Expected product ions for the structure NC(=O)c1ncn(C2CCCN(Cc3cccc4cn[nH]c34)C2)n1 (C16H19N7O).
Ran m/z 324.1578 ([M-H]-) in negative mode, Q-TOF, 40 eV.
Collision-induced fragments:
68.0251	999	C2H2N3-
130.0530	260	C8H6N2-
131.0625	39	C8H7N2-
281.1524	281	C15H17N6-
